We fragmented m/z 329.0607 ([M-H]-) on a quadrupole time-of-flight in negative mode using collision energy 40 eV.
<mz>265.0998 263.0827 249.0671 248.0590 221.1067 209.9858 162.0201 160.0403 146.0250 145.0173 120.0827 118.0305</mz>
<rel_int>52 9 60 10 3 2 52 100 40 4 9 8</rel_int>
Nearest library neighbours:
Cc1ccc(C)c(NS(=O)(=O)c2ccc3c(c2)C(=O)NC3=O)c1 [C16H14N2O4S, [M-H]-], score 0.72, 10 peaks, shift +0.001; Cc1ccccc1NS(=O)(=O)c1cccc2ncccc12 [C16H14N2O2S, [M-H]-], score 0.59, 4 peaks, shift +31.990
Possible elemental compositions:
C11H17F2O7P (-0.1 ppm), C16H14N2O4S (+1.7 ppm), C9H8F6N6O (+4.8 ppm), C9H11FN8O3S (+6.3 ppm), C9H19N2O7PS (+8.8 ppm); 91 CHNOPSFCl formulas within 10 ppm
Q: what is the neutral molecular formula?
C16H14N2O4S
Anyone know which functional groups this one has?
imide; aniline nitrogen; sulfonamide; benzene ring
Any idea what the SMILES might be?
O=C1NC(=O)c2ccc(S(=O)(=O)Nc3ccccc3CC)cc21
